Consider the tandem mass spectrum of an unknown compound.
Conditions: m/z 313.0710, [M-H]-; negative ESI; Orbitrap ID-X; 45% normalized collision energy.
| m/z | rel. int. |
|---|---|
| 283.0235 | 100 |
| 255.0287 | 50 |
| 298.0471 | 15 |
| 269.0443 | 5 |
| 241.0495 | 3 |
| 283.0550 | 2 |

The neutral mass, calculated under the [M-H]- assumption, is 313.0710 + 1.0073 = 314.0783 Da.
Note: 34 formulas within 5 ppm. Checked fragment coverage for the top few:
C15H16F2O3S -1.7 ppm, 99%
C9H15F5O6 -1.9 ppm, 99%
C17H14O6 -2.4 ppm, 99%
C8H16FN4O6P -2.8 ppm, 99%
Fragment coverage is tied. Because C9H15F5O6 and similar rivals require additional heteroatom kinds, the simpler C17H14O6 is chosen (-2.4 ppm; RDBE 11).
Fragments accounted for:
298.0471 C16H10O6-, loss of a methyl radical (CH3)
283.0235 C15H7O6-, loss of C2H6
269.0443 C15H9O5-, loss of C2H4O
255.0287 C14H7O5-, loss of C3H6O
Fragment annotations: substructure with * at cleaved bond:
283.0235 *Oc1ccc(-c2oc3cc(O)cc(O)c3c(=O)c2O*)cc1
Has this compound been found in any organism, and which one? Tanacetum microphyllum, Agnorhiza bolanderi, Zingiber zerumbet and others
Taken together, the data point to Ermanin (C17H14O6; COc1ccc(-c2oc3cc(O)cc(O)c3c(=O)c2OC)cc1).
